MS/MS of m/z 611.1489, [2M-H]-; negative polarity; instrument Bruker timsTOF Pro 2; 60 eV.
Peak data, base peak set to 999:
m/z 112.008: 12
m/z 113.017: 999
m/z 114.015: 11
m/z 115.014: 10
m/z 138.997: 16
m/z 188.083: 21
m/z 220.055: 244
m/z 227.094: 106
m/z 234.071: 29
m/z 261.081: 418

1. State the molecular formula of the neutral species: C13H14N4O3S
2. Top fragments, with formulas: 261.081 C12H13N4OS-, 113.017 C4H5N2S-
3. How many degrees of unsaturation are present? 9
4. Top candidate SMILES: O=C(O)c1csc(CNC(=O)c2cnn3c2CCCC3)n1
5. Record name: 2-[({4H,5H,6H,7H-pyrazolo[1,5-a]pyridin-3-yl}formamido)methyl]-1,3-thiazole-4-carboxylic acid
